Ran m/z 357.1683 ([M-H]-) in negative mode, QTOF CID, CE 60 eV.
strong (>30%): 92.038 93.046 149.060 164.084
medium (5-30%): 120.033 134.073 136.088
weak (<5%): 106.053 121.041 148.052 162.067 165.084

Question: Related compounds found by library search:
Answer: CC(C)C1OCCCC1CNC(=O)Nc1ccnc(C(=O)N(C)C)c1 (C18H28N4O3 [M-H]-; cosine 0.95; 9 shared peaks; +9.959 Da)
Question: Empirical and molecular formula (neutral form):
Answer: C17H22N6O3
Question: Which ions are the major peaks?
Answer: 164.084 C8H10N3O-; 148.052 C7H6N3O-; 136.088 C7H10N3-; 134.073 C7H8N3-; 121.041 C6H5N2O-; 106.053 C6H6N2-; 93.046 C5H5N2-; 92.038 C5H4N2-
Question: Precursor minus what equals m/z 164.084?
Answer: C9H11N3O2
Question: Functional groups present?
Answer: amide; urea; pyridine; piperidine
Question: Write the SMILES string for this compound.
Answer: Cc1noc(C2CCCN(C(=O)Nc3ccnc(C(=O)N(C)C)c3)C2)n1
Question: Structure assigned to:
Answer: N,N-dimethyl-4-{[3-(3-methyl-1,2,4-oxadiazol-5-yl)piperidine-1-carbonyl]amino}pyridine-2-carboxamide
